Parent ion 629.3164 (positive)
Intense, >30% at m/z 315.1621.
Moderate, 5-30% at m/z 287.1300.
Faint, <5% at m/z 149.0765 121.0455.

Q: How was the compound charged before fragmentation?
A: [2M+H]+
Q: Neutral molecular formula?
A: C17H19FN4O
Q: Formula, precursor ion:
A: C34H39F2N8O2+
Q: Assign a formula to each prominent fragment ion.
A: 315.1621 C17H20FN4O+; 287.1300 C15H16FN4O+; 149.0765 C10H10F+
Q: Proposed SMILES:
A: Cc1nnc2n1CCN(C(=O)C1(c3ccc(F)cc3)CCC1)C2
Q: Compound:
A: 7-[1-(4-fluorophenyl)cyclobutanecarbonyl]-3-methyl-5H,6H,7H,8H-[1,2,4]triazolo[4,3-a]pyrazine
Q: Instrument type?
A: Bruker timsTOF Pro 2
Q: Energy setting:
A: 20/40/60 eV combined
Q: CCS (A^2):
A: 242.4
